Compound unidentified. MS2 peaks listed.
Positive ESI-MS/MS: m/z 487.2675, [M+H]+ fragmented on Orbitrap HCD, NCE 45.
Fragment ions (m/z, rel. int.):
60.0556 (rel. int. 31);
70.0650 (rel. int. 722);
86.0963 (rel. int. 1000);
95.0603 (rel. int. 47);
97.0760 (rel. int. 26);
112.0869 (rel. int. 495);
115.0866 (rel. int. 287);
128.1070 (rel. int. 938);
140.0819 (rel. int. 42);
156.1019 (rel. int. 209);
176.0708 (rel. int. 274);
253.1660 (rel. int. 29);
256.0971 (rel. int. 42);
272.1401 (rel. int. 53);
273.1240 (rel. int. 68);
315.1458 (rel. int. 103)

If [M+H]+ is correct, the neutral compound is 487.2675 - 1.0073 = 486.2602 Da.
Tolerance 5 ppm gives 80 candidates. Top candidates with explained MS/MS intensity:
C21H35FN6O6 0.0 ppm, 99%
C22H39N4O6P -1.0 ppm, 94%
C23H40FN4O2PS +1.8 ppm, 99%
C15H36FN10O5P +2.1 ppm, 98%
C24H34N6O5 +2.4 ppm, 100%
Best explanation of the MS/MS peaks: C24H34N6O5 (+2.4 ppm, RDBE 11).
Working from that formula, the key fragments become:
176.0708 C10H10NO2+, loss of C14H25N5O3
128.1070 C7H14NO+, loss of C17H21N5O4
112.0869 C5H10N3+, loss of C19H25N3O5
86.0963 C5H12N+, loss of C19H23N5O5; leucine/isoleucine immonium
70.0650 C4H8N+, loss of C20H27N5O5
Assign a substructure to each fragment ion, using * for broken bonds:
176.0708 *Nc1ccc2c(C)cc(=O)oc2c1
128.1070 *C(CC(C)C)NC(C)=O
112.0869 *C(*)CCCN=C(N)N
86.0963 *NC(*)CC(C)C
Hit: Ac-Leu-Arg-AMC, C24H34N6O5, CC(=O)NC(CC(C)C)C(=O)NC(CCCN=C(N)N)C(=O)Nc1ccc2c(C)cc(=O)oc2c1
